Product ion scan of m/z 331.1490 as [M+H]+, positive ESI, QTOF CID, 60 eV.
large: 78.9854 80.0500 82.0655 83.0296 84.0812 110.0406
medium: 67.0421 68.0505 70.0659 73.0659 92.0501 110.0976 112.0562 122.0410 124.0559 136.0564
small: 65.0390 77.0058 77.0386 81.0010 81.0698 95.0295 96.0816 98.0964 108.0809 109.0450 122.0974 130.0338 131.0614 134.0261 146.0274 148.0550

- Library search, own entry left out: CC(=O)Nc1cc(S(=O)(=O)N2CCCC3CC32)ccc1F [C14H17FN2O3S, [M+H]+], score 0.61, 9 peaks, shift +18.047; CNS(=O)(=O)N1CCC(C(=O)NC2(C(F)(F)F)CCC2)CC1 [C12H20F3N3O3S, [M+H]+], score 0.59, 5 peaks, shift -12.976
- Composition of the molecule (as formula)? C15H23FN2O3S
- Lost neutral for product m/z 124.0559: C8H17NO3S
- Write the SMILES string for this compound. COC(C)CS(=O)(=O)N1CCC(Nc2ccccc2F)CC1
